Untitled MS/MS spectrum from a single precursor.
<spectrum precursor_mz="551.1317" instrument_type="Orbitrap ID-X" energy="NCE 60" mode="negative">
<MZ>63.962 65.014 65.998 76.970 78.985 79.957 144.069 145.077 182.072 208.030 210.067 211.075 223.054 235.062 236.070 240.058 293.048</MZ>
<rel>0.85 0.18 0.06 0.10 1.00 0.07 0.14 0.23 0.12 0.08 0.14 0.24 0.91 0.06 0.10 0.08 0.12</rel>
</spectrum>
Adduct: [M-H]-
So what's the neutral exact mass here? 552.1391
Proposed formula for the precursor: C26H21F2N6O4S-
Annotate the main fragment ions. 145.077 C9H9N2-, 79.957 O3S-, 78.985 CH3O2S-, 76.970 CHO2S-, 65.014 C3HN2-, 63.962 O2S-
Propose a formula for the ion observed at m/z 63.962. O2S-
Which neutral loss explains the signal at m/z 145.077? C17H12F2N4O4S
What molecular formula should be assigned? C26H22F2N6O4S
Rings/DBs: 18
Identify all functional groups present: ketone; aniline nitrogen; sulfonamide; benzene ring; pyridine; indole; pyrazole
Suggested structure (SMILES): Cc1cc2cc(C(=O)c3cnn(-c4cnc(Oc5c(F)cccc5F)cc4C)c3N)[nH]c2cc1NS(C)(=O)=O
